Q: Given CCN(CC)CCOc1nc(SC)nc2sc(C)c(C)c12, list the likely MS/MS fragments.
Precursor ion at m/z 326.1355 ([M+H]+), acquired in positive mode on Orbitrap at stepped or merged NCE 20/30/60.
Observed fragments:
44.0492 [6] C2H6N+, 72.0803 [11] C4H10N+, 75.0259 [31], 100.1116 [49] C6H14N+, 193.9966 [4] C8H6N2S2+
205.0429 [6] C10H9N2OS+, 209.0202 [6] C9H9N2S2+, 237.0152 [2] C10H9N2OS2+, 238.0231 [11] C10H10N2OS2+, 253.0463 [100] C11H13N2OS2+
326.1355 [17] C15H24N3OS2+
